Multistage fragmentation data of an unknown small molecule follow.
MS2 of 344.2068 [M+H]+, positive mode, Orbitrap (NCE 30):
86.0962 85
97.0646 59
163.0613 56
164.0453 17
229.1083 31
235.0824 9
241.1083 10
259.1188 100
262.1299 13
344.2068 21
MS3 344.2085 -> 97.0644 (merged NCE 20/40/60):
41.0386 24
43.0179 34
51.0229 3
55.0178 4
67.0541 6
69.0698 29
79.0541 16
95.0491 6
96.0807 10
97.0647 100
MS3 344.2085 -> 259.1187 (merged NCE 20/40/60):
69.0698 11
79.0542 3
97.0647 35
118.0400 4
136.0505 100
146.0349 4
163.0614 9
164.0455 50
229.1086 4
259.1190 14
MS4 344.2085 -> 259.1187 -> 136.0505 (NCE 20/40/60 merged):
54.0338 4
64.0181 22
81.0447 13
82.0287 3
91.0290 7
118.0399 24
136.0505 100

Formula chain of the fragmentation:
C18H26N5O2+ -(C12H17N5O)-> C6H9O+
C18H26N5O2+ -(C5H11N)-> C13H15N4O2+
From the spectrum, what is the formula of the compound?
C18H25N5O2
Predicted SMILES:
O1CCC(CNC(=O)c2ccc3[nH]cnc3n2)(N2CCCCC2)CC1
